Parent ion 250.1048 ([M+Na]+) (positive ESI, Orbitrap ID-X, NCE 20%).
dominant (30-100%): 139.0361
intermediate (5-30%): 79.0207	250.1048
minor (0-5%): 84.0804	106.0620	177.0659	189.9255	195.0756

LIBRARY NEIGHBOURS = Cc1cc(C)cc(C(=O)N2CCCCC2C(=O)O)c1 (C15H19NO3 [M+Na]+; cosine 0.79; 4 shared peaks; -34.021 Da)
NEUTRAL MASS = 227.1158
CANDIDATE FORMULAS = C9H19F2NOS (+0.2 ppm), C11H17NO4 (-0.8 ppm), C6H18ClN5O2 (+3.0 ppm)
FORMULA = C11H17NO4
SMILES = O=C(O)C1CCCCN1C(=O)C1CCCO1
